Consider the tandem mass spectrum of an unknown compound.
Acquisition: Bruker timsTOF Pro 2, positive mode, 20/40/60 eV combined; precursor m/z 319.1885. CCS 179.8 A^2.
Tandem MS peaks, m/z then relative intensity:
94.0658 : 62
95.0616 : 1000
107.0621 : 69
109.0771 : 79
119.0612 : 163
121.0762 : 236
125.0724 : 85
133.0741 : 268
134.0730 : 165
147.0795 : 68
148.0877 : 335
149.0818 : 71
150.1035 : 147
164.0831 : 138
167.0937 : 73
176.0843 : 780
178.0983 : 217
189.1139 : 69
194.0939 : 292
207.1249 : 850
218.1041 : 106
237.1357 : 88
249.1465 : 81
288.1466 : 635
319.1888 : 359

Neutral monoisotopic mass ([M+H]+): 319.1885 - 1.0073 = 318.1812 Da
Tolerance 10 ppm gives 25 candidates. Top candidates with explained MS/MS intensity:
C12H23FN6O3 -1.1 ppm, 60%
C15H22N6O2 +2.5 ppm, 100%
C10H23ClN10 +5.2 ppm, 59%
C14H26N2O6 +6.7 ppm, 59%
C10H20F2N10 -8.9 ppm, 62%
Note: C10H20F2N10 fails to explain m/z 176.0843, but C15H22N6O2 accounts for it as C9H10N3O+.
C15H22N6O2 is favoured by the fragmentation data (+2.5 ppm; RDBE 8).
Which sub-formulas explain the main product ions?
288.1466 C14H18N5O2+, loss of methylamine (CH5N)
207.1249 C10H15N4O+, loss of C5H8N2O
194.0939 C9H12N3O2+, loss of C6H11N3
176.0843 C9H10N3O+, loss of C6H13N3O
148.0877 C8H10N3+, loss of C7H13N3O2
121.0762 C7H9N2+, loss of C8H14N4O2
95.0616 C5H7N2+, loss of C10H16N4O2
Cleaved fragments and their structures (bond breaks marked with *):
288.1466 *C(=O)CC(NCc1noc(C(C)C)n1)C(*)c1ccnn1C
207.1249 *CNC1CC(=O)N(C)C1c1ccnn1C
194.0939 *C(=O)CC(*)NCc1noc(C(C)C)n1
176.0843 *C1CC(=O)N(C)C1c1ccnn1C
Pretty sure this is CC(C)c1nc(CNC2CC(=O)N(C)C2c2ccnn2C)no1 - formula checks out as C15H22N6O2.
